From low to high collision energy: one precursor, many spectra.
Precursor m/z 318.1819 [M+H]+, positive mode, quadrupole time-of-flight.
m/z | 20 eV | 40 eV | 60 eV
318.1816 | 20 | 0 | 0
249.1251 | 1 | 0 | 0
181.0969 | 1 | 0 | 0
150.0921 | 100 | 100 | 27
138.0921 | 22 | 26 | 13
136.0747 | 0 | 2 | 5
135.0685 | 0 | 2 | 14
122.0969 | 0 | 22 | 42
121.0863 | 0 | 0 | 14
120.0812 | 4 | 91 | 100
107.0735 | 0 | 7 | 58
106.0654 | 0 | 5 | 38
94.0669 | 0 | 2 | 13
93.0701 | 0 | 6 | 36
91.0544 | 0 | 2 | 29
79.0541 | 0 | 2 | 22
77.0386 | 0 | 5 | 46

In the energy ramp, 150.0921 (C9H12NO+) starts as the base peak and 120.0812 (C8H10N+) ends as it.
Q: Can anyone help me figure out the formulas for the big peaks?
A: 150.0921 C9H12NO+; 138.0921 C8H12NO+; 135.0685 C8H9NO+; 122.0969 C8H12N+; 120.0812 C8H10N+; 107.0735 C7H9N+; 106.0654 C7H8N+; 94.0669 C6H8N+
Q: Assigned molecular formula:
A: C17H23N3O3
Q: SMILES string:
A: COc1nc(C)cc(C)c1CNC(=O)C1CC(=O)N(C2CC2)C1
